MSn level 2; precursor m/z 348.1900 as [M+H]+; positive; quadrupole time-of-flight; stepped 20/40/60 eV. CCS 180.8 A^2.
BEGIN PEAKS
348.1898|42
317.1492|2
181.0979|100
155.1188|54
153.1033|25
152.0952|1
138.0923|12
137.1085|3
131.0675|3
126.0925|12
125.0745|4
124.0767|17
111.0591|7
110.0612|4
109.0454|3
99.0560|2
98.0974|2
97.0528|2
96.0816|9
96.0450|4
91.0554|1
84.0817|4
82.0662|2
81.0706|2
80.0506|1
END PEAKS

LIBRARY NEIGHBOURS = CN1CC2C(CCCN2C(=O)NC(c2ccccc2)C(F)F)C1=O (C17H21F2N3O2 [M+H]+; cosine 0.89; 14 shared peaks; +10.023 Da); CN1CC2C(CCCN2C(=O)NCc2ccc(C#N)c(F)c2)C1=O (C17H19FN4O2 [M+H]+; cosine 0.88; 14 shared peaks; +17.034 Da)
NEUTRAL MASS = 347.1821
CANDIDATE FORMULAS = C16H24F3N3O2 (+1.9 ppm), C18H25N3O4 (-5.1 ppm), C13H25N5O6 (+6.5 ppm), C18H31ClFNS (-6.5 ppm), C11H22F5N7 (-8.5 ppm); 37 CHNOPSFCl formulas within 10 ppm
FORMULA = C16H24F3N3O2
PRECURSOR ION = C16H25F3N3O2+
FRAGMENTS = 181.0979 C9H13N2O2+, 155.1188 C8H15N2O+, 126.0925 C7H12NO+
SMILES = C12CN(C)C(=O)C1CCCN2C(=O)NC(C1CCCC1)C(F)(F)F
